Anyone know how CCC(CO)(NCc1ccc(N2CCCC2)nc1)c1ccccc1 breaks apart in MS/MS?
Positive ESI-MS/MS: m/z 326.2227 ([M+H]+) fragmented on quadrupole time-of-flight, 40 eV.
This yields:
# W below 5%
91.055 [C7H7+], 106.066 [C7H8N+], 134.097 [C9H12N+], 160.101 [C10H12N2+]
# M 5-30%
107.061 [C6H7N2+], 133.077 [C8H9N2+], 147.093 [C9H11N2+], 149.108 [C9H13N2+], 176.119 [C10H14N3+], 178.134 [C10H16N3+], 326.224 [C20H28N3O+]
# S above 30% of base peak
161.108 [C10H13N2+], 162.116 [C10H14N2+]
Ion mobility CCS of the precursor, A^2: 184.2
